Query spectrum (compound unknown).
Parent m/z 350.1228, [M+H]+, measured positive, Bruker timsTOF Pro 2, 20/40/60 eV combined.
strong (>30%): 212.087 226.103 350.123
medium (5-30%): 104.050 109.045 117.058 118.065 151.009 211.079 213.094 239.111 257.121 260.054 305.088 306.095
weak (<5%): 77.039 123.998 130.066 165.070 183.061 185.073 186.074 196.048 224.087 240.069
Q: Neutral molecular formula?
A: C18H20FNO3S
Q: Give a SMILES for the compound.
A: CCS(=O)(=O)c1ccc(N2CCOC(c3cccc(F)c3)C2)cc1
